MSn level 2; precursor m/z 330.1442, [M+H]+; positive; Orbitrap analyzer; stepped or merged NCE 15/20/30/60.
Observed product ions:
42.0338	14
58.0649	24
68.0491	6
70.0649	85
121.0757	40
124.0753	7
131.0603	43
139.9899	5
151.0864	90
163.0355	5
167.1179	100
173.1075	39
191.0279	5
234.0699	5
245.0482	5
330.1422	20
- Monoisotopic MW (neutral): 329.1376
- Which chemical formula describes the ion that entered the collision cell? C17H20N3O4+
- What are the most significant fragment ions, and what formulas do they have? 151.0864 C8H11N2O+, 131.0603 C8H7N2+, 121.0757 C7H9N2+, 42.0338 C2H4N+
- Which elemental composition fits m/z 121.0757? C7H9N2+
- Identify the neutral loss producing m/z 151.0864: C9H9NO3
- Neutral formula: C17H19N3O4
- What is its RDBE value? 10
- Groups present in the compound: ester; amide; methoxy; benzene ring; pyrazole
- What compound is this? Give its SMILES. COC(=O)c1ccc(C(=O)NCc2nn(C)c3c2COCC3)cc1
